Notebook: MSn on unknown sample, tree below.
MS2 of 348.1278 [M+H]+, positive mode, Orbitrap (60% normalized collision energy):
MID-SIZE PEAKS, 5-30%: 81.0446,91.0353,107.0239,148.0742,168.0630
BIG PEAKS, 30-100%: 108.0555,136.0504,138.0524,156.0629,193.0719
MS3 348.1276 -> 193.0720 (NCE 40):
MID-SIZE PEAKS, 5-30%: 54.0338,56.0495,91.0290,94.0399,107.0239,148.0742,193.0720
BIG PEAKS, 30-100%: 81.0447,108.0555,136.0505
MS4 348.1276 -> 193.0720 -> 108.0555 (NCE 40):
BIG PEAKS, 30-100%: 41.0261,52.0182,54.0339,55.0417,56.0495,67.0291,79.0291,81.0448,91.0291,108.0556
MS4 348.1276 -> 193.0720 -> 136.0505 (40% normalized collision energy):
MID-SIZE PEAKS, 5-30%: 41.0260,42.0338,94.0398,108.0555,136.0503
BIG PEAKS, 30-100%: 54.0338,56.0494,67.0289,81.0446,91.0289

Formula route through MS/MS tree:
C13H17F3N5O3+ -(C5H8F3NO)-> C8H9N4O2+ -(C2H3NO)-> C6H6N3O+
formula	C13H16F3N5O3
smiles	C1N(Cc2nc3c([nH]2)c(=O)n(C)c(=O)n3C)CCC1(O)C(F)(F)F
